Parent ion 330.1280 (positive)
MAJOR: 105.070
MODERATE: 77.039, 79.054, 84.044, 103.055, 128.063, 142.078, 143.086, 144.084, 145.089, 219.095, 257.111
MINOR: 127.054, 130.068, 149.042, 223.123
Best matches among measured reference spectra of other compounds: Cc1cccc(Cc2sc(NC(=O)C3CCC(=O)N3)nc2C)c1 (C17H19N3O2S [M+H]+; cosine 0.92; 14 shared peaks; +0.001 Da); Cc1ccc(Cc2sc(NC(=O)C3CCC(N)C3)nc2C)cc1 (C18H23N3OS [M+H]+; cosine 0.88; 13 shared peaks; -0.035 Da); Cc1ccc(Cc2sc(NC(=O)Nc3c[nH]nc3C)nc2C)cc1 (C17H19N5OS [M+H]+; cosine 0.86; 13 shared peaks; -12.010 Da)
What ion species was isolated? [M+H]+
Elemental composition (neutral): C17H19N3O2S
What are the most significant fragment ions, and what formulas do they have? 257.111 C15H17N2S+, 219.095 C12H15N2S+, 105.070 C8H9+, 103.055 C8H7+, 84.044 C4H6NO+, 79.054 C6H7+, 77.039 C6H5+
Canonical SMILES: Cc1ccc(Cc2sc(NC(=O)C3CCC(=O)N3)nc2C)cc1
MS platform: Bruker timsTOF Pro 2
Which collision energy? 60 eV
Collision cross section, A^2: 185.6
